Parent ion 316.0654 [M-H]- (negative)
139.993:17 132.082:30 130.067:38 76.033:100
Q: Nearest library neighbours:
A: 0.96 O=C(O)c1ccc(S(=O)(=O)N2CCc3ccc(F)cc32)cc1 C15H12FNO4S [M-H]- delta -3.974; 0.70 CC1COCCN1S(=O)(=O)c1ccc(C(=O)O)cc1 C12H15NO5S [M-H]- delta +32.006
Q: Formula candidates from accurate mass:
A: C16H15NO4S (+1.6 ppm), C13H13F2NO6 (+5.0 ppm), C15H18Cl2FNO (-7.2 ppm), C12H17ClN3O3P (+9.7 ppm); 57 CHNOPSFCl formulas within 10 ppm
Q: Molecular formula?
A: C16H15NO4S
Q: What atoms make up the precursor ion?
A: C16H14NO4S-
Q: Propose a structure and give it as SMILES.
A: c1cc(C(=O)O)ccc1S(=O)(=O)N1CC(C)c2ccccc21
Q: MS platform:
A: Bruker timsTOF Pro 2
Q: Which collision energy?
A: 60 eV
Q: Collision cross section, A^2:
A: 176.1
